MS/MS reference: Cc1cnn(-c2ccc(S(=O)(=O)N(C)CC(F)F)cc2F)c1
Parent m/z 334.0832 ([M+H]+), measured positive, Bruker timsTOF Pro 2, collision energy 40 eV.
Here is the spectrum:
mz: 148.0563; 175.0667; 176.0749; 334.0832
INTENSITY: 3; 7; 100; 6
ion: -; C10H8FN2+; -; C13H15F3N3O2S+
Collision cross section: 173.4
